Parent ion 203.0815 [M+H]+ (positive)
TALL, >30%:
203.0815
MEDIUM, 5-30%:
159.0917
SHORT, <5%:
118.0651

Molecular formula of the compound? C11H10N2O2. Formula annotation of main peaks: 159.0917 C10H11N2+. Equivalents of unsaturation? 8. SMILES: Cc1ccnn1-c1ccc(C(=O)O)cc1. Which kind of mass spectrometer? Orbitrap ID-X. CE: NCE 20.
